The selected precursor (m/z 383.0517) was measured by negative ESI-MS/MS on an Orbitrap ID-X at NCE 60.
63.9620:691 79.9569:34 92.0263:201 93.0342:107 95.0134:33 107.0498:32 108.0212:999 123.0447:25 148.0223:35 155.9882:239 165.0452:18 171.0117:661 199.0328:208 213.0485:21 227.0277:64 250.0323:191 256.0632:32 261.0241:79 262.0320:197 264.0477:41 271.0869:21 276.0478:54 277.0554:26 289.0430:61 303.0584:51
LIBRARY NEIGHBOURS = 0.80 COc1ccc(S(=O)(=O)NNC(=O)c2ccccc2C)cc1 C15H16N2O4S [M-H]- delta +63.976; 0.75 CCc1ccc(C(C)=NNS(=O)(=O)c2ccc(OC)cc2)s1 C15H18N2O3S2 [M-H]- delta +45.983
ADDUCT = [M-H]-
FORMULA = C19H16N2O3S2
SMILES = COc1ccc(S(=O)(=O)Nc2cc(-c3csc(C#N)c3)ccc2C)cc1
